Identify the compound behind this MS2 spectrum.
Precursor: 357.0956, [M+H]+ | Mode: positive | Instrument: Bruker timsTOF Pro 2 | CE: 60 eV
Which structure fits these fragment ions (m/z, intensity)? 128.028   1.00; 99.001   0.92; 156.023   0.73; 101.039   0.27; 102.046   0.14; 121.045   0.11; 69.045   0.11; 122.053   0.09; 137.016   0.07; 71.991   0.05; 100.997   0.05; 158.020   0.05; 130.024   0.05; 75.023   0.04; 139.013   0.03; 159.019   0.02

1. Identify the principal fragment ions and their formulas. 156.023 C5H6N3OS+; 137.016 C8H6Cl+; 128.028 C4H6N3S+; 122.053 C8H7F+; 121.045 C8H6F+; 101.039 C8H5+; 99.001 C3H3N2S+; 75.023 C6H3+
2. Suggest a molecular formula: C15H18ClFN4OS
3. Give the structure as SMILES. Cc1nnc(SC(C)c2ccc(F)c(Cl)c2)n1CC(=O)N(C)C
